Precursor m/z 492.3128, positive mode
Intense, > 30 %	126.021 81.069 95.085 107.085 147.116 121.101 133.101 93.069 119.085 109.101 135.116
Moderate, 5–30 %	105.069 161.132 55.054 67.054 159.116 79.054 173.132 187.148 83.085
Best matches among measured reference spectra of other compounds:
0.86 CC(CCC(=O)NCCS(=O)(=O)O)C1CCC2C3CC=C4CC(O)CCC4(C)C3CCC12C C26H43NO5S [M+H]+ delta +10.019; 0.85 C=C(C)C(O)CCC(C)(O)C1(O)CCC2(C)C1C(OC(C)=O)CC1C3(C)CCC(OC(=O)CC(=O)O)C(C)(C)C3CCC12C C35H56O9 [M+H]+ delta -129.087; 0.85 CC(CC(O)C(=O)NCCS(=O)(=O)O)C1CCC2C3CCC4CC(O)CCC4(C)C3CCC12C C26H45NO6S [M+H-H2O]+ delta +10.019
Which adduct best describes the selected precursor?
[M+H-2H2O]+
MolecularFormula:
C28H49NO6S
Assign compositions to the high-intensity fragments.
147.116 C11H15+, 126.021 C2H8NO3S+, 107.085 C8H11+, 95.085 C7H11+, 81.069 C6H9+
Loss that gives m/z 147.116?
C17H31NO4S
Propose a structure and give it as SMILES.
CCC1C(O)C2C3CCC(C(C)CCC(=O)NCCS(=O)(=O)O)C3(C)CCC2C2(C)CCC(O)CC12
Chemical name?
Tauro-Obeticholic acid
MS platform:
Orbitrap ID-X
Collision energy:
NCE 60
